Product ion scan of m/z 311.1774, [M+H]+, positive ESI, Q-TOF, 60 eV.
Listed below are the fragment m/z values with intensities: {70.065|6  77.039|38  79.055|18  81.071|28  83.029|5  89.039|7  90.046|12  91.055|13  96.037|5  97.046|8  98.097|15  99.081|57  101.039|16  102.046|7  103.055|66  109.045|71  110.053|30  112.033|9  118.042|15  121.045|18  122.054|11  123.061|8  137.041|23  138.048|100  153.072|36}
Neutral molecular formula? C16H23FN2O3
Proposed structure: COc1cc(C(C)NC(=O)NC(C)C2CCCO2)ccc1F
